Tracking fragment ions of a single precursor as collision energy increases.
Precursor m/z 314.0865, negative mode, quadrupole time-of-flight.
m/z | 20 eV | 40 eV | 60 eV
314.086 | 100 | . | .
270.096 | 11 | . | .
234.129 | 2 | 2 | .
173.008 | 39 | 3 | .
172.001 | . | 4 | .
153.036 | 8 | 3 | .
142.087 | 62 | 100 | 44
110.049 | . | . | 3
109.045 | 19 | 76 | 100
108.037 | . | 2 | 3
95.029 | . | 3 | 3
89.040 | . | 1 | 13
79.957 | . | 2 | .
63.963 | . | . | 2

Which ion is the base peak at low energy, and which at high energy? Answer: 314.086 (C14H17FNO4S-) and 109.045 (C7H6F-), respectively.
Question: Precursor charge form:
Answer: [M-H]-
Question: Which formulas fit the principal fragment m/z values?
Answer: 270.096 C13H17FNO2S-; 173.008 C7H6FO2S-; 142.087 C7H12NO2-; 109.045 C7H6F-; 89.040 C7H5-
Question: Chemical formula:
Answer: C14H18FNO4S
Question: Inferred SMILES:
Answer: CC1CCCN(S(=O)(=O)Cc2cccc(F)c2)C1C(=O)O
Question: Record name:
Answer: 1-[(3-fluorophenyl)methanesulfonyl]-3-methylpiperidine-2-carboxylic acid
